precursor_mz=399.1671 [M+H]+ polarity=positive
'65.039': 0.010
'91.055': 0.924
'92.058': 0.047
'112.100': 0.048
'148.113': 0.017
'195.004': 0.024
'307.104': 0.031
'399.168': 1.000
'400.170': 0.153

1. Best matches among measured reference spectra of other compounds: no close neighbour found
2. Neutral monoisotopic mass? 398.1588
3. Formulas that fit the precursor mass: C18H24F2N4O2S (+2.6 ppm), C17H29Cl2F5 (+8.0 ppm), C18H27F4O3P (-9.0 ppm), C23H24ClFN2O (+9.3 ppm), C18H22N8OS (-9.8 ppm); 127 CHNOPSFCl formulas within 10 ppm
4. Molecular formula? C18H24F2N4O2S
5. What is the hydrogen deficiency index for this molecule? 8
6. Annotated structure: CC1CN(Cc2ccccc2)CCCN1S(=O)(=O)c1cnn(CC(F)F)c1
7. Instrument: Bruker timsTOF Pro 2
8. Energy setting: 20/40/60 eV combined
9. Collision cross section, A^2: 188.5
